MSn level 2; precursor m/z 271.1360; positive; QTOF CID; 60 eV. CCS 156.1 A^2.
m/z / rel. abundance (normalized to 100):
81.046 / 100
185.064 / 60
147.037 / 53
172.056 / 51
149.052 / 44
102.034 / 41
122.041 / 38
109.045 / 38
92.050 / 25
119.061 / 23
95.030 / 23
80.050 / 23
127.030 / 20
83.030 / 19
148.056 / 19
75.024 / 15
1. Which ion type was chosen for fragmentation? [M+H]+
2. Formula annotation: C15H15FN4
3. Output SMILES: N#Cc1c(F)cccc1N1CCCC(c2ccn[nH]2)C1
